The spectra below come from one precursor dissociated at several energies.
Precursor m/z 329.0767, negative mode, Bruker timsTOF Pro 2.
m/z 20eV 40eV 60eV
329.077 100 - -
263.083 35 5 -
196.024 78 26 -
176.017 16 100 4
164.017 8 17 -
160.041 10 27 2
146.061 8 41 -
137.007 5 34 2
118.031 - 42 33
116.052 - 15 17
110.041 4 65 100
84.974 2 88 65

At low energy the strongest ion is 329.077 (C17H14FN2O2S-), but at high energy 110.041 (C6H5FN-) outgrows it.
Q: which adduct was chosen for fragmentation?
[M-H]-
Peak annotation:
263.083 C16H11N2O2-, 196.024 C9H7FNOS-, 176.017 C9H6NOS-, 164.017 C8H6NOS-, 160.041 C9H6NO2-, 146.061 C9H8NO-, 110.041 C6H5FN-, 84.974 C3HOS-
Molecular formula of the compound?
C17H15FN2O2S
Enter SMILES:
O=C(Nc1ccccc1F)C1CSCN1C(=O)c1ccccc1
